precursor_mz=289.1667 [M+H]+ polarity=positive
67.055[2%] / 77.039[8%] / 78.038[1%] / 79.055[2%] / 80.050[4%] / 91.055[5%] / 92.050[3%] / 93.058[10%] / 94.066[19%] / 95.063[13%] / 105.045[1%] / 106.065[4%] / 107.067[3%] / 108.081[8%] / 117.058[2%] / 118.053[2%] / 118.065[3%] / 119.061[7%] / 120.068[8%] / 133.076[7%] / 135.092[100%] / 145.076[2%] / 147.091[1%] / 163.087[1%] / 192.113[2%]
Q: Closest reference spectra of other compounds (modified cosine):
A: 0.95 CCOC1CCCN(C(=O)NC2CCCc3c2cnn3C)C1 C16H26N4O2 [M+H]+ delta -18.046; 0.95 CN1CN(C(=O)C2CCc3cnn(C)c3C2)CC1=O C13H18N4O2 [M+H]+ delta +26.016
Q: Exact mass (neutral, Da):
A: 288.1586
Q: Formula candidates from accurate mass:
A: C7H22ClFN8O (+1.8 ppm), C15H20N4O2 (+2.8 ppm), C12H24ClF3N2 (+4.9 ppm), C10H21ClN8 (+5.7 ppm), C10H18F2N8 (-9.8 ppm); 16 CHNOPSFCl formulas within 10 ppm
Q: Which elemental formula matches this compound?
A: C15H20N4O2
Q: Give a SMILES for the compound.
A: Cn1ncc2c1CC(C(=O)N1CC(=O)N(C3CC3)C1)CC2
Q: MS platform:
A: Bruker timsTOF Pro 2
Q: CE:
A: 60 eV
Q: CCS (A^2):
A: 175.8
